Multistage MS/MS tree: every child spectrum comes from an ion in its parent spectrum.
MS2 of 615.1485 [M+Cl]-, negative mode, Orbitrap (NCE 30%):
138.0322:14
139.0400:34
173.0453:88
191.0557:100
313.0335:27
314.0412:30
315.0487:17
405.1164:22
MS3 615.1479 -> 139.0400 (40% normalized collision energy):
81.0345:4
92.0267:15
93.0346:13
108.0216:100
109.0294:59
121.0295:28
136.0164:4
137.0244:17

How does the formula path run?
C27H32ClO14- -(C20H25ClO11)-> C7H7O3-
{"formula": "C27H32O14", "class": "Carbohydrates and carbohydrate conjugates", "smiles": "O(c1ccc(O)cc1COC(=O)C1(O)C(O)CCC(O)C1O)C1OC(COC(=O)c2ccccc2)C(O)C(O)C1O"}
